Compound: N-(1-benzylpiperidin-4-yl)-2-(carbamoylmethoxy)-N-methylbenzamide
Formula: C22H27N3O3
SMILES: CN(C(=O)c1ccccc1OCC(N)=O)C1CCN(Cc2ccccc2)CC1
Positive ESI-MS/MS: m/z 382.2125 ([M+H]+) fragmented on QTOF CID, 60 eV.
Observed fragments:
65.039 ... 2 (C5H5+), 91.055 ... 100 (C7H7+), 93.034 ... 4 (C6H5O+), 121.029 ... 42 (C7H5O2+), 174.129 ... 2 (C12H16N+)
Collision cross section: 187.6
